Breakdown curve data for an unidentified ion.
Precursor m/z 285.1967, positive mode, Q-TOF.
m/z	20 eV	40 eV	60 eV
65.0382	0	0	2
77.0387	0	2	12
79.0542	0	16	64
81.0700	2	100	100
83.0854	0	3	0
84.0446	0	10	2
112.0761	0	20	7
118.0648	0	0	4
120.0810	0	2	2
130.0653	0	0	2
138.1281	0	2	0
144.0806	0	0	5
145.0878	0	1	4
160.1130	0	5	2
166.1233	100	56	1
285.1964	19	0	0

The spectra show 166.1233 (C10H16NO+) as the strongest signal at low energy, with 81.0700 (C6H9+) taking its place at high energy.
{"adduct": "[M+H]+", "fragments": "166.1233 C10H16NO+; 112.0761 C6H10NO+; 81.0700 C6H9+; 79.0542 C6H7+; 77.0387 C6H5+", "formula": "C18H24N2O", "smiles": "C1Cc2ccccc2N1C(C)CNC(=O)C1CC=CCC1", "name": "N-[2-(2,3-dihydro-1H-indol-1-yl)propyl]cyclohex-3-ene-1-carboxamide"}
